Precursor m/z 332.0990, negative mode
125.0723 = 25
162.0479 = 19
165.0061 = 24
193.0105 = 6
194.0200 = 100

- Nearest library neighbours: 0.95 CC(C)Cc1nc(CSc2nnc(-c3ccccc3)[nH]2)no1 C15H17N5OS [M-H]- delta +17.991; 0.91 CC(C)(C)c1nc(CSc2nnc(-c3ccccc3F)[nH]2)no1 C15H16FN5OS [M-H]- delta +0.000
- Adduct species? [M-H]-
- Which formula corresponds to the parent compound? C15H16FN5OS
- Functional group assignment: thioether; benzene ring; aryl fluoride
- SMILES: CC(C)Cc1nc(CSc2nnc(-c3ccccc3F)[nH]2)no1
- Which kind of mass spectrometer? Bruker timsTOF Pro 2
- Which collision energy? 40 eV
- Collision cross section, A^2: 179.4
